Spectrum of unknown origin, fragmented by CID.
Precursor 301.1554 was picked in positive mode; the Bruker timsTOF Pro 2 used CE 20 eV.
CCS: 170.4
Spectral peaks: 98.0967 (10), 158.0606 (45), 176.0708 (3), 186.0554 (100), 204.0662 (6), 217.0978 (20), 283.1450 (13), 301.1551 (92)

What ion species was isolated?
[M+H]+
Formula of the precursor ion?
C17H21N2O3+
Which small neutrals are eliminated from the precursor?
H2O (water) to 283.1450
Determine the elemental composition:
C17H20N2O3
Count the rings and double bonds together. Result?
9
Detected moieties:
amide, alcohol, methoxy, benzene ring, pyridine
Which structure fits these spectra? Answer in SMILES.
COc1nc(C(=O)N(C)CC2CC(O)C2)cc2ccccc12
